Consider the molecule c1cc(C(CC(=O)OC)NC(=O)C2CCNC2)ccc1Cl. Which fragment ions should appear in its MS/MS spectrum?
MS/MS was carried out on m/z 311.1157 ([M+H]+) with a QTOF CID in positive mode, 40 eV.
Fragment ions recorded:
69.0336 : 4 = C4H5O+, 70.0652 : 18 = C4H8N+, 86.0600 : 5 = C4H8NO+, 91.0542 : 6 = C7H7+, 98.0601 : 26 = C5H8NO+, 115.0867 : 2 = C5H11N2O+, 141.0103 : 4, 149.0579 : 5 = C9H9O2+, 155.0264 : 100 = C8H8ClO+, 165.0107 : 6 = C9H6ClO+, 197.0376 : 3 = C10H10ClO2+
